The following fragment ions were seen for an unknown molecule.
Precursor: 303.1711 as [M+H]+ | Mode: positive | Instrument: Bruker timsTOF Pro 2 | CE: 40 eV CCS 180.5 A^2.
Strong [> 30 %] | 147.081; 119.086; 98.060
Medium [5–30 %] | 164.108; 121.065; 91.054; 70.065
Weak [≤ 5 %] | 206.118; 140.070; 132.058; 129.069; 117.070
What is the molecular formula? C17H22N2O3. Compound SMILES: Cc1cccc2c1OCC(NC(=O)CC1CCCC(=O)N1)C2. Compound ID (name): N-(8-methyl-3,4-dihydro-2H-1-benzopyran-3-yl)-2-(6-oxopiperidin-2-yl)acetamide.
